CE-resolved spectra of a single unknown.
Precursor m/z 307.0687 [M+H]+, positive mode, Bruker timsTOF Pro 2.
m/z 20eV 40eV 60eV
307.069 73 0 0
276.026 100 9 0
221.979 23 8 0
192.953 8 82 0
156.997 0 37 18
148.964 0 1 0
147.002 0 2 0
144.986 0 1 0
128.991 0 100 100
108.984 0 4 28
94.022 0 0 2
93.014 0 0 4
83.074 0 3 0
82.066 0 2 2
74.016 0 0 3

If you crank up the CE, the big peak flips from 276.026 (C11H12ClFNO2S+) to 128.991 (C6H3ClF+).
Q: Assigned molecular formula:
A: C12H16ClFN2O2S
Q: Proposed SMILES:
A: CNC1CCCN(S(=O)(=O)c2ccc(F)c(Cl)c2)C1
Q: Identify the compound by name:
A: 1-(3-chloro-4-fluorobenzenesulfonyl)-N-methylpiperidin-3-amine
